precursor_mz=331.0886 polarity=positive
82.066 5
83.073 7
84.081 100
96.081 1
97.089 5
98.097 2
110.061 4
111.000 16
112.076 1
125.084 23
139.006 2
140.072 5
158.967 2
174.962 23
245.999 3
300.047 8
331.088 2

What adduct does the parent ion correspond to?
[M+H]+
What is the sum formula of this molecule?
C14H19ClN2O3S
Key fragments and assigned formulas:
174.962 C6H4ClO2S+, 125.084 C7H11NO+, 84.081 C5H10N+
Which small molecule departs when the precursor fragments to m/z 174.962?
C8H16N2O
List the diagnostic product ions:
84.081 = tetrahydropyridinium (piperidine type)
Inferred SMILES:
C(=O)(CS(=O)(=O)c1ccc(Cl)cc1)N1CCCC(NC)C1
Instrument:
Bruker timsTOF Pro 2
CE:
40 eV
Collision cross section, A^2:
170.8
